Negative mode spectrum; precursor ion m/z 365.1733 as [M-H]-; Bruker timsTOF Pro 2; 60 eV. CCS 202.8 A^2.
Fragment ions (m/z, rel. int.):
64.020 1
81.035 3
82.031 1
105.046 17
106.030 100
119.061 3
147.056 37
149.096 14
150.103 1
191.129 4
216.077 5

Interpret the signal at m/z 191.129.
C10H15N4-
Molecular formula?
C19H22N6O2
Number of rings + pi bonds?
12
Proper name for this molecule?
5-{3-cyclopentyl-5H,6H,7H,8H-[1,2,4]triazolo[4,3-a]pyrazine-7-carbonyl}-3-(5-methylfuran-2-yl)-1H-pyrazole
Elucidated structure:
Cc1ccc(-c2cc(C(=O)N3CCn4c(nnc4C4CCCC4)C3)[nH]n2)o1
